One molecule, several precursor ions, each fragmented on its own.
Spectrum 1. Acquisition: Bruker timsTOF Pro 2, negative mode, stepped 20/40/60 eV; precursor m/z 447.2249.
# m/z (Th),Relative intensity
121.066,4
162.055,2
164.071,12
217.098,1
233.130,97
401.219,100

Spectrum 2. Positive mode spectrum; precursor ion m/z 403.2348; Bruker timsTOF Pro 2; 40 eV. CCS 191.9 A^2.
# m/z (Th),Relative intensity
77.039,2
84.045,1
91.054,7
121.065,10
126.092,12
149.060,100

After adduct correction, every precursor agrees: 402.2267 from 447.2249 as [M+HCOO]-, 402.2275 from 403.2348 as [M+H]+.
FORMULA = C21H30N4O4
FRAGMENTS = from the [M+HCOO]- precursor, 401.219 C21H29N4O4-; 233.130 C13H17N2O2-; 164.071 C9H10NO2-; 121.066 C8H9O-
SMILES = CCCN1CC(NC(=O)N2CCN(C(=O)c3ccc(C)c(OC)c3)CC2)CC1=O
